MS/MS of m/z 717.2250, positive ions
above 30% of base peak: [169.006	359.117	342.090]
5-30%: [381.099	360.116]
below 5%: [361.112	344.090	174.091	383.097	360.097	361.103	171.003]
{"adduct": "[2M+H]+", "formula": "C19H19ClN2O3", "name": "N-[(3-carbamoylphenyl)methyl]-4-chloro-N-cyclopropyl-2-methoxybenzamide", "smiles": "COc1cc(Cl)ccc1C(=O)N(Cc1cccc(C(N)=O)c1)C1CC1", "instrument": "Bruker timsTOF Pro 2", "collision_energy": "40 eV", "ccs": "247.3"}
